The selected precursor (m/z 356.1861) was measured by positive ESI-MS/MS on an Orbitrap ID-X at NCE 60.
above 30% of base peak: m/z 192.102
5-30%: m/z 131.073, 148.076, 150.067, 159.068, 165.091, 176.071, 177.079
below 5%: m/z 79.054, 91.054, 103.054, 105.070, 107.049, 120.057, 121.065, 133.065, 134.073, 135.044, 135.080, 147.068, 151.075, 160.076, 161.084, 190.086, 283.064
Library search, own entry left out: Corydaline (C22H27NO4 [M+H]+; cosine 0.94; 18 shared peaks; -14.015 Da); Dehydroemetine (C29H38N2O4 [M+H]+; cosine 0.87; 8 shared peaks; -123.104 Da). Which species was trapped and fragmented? [M+H]+. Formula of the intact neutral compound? C21H25NO4. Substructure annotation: methoxy; tertiary amine; benzene ring. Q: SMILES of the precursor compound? COc1cc2c(cc1OC)C1Cc3ccc(OC)c(OC)c3CN1CC2. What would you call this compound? Rotundine. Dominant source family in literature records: Papaveraceae.
